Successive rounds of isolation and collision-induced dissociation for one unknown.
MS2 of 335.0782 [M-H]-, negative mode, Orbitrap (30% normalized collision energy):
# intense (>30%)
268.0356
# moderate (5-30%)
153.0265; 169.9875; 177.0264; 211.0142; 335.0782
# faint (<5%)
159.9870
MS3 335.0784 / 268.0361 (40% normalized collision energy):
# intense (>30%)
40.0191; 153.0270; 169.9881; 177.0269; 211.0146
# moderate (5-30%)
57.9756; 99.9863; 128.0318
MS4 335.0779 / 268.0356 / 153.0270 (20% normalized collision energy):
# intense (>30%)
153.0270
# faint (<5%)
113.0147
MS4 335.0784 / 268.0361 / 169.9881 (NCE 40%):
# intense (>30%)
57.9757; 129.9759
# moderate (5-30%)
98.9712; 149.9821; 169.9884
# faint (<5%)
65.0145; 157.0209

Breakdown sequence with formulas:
C15H13F2N4OS-, minus C4H5N gives C11H8F2N3OS-
Question: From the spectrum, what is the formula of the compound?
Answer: C15H14F2N4OS
Question: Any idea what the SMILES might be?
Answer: CC(C#N)CN(C)C(=O)c1csc(Nc2cc(F)cc(F)c2)n1
